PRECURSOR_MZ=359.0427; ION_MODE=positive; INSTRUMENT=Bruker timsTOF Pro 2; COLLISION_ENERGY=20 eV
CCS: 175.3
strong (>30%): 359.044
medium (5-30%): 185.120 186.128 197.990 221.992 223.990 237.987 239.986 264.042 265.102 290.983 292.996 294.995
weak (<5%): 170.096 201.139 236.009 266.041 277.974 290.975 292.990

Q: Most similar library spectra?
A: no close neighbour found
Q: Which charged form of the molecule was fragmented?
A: [M+H]+
Q: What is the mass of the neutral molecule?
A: 358.0351
Q: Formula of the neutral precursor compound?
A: C14H19BrN2O2S
Q: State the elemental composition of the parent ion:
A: C14H20BrN2O2S+
Q: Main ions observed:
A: 292.996 C9H14BrN2O2S+, 265.102 C13H17N2O2S+, 197.990 C8H9BrN+
Q: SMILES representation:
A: S(=O)(=O)(c1cc(N(C)C)ccc1Br)N(C)C(C)(C)C#C
